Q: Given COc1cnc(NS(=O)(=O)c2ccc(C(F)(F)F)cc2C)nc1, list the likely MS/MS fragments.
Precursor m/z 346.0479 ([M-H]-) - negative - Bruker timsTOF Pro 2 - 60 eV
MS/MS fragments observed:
(263.0118,0.48) / (226.0604,0.06) / (223.0043,0.06) = C8H6F3O2S- / (204.9946,0.76) = C8H4F3OS- / (199.0499,0.19) / (196.0382,0.04) / (184.0381,0.39) / (179.0429,0.10) / (176.9995,0.64) / (175.0379,0.07) / (174.0297,0.08) / (164.0316,0.05) / (159.0426,1.00) = C8H6F3- / (156.9924,0.16) = C7H3F2S- / (155.0317,0.05) / (144.0251,0.05)
CCS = 171.6
